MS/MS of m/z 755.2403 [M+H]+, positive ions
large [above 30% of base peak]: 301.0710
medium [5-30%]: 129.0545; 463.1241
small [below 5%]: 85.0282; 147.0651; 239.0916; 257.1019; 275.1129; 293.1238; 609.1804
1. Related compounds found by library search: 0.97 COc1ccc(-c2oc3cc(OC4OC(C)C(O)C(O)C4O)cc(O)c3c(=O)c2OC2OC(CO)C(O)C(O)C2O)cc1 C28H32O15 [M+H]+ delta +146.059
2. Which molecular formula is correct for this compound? C34H42O19
3. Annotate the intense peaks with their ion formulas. 463.1241 C22H23O11+, 301.0710 C16H13O6+, 147.0651 C6H11O4+, 129.0545 C6H9O3+, 85.0282 C4H5O2+
4. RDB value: 14
5. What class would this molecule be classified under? Phenylpropanoids and polyketides > Flavonoids > Flavonoid glycosides
6. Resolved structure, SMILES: COc1cc(O)c2c(=O)c(OC3OC(COC4OC(C)C(O)C(O)C4O)C(O)C(O)C3OC3OC(C)C(O)C(O)C3O)c(-c3ccc(O)cc3)oc2c1
7. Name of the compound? Oxytroflavoside G
8. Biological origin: Oxytropis falcata
9. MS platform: Orbitrap ID-X
10. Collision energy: 15% (normalized)
